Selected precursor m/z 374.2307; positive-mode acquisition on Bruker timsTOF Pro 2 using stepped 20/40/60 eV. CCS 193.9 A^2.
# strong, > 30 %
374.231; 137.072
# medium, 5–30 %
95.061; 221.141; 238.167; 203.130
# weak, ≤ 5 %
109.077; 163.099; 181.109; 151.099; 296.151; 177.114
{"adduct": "[M+H]+", "neutral_mass": "373.2226", "precursor_ion": "C18H28N7O2+", "fragments": "221.141 C11H17N4O+; 137.072 C7H9N2O+; 95.061 C5H7N2+", "formula": "C18H27N7O2", "smiles": "CN(C)c1cc(N2CC(O)CC2CNC(=O)CCc2nccn2C)ncn1"}
